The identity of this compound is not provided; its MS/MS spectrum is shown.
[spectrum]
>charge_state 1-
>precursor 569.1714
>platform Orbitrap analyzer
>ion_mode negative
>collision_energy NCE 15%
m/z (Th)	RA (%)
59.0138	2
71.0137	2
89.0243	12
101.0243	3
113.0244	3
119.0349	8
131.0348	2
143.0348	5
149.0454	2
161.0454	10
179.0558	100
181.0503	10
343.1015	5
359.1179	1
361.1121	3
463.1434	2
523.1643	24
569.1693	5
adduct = [M+HCOO]-
formula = C21H32O15
name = Melittoside
smiles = OCC1=CC(O)C2(OC3OC(CO)C(O)C(O)C3O)C=COC(OC3OC(CO)C(O)C(O)C3O)C12
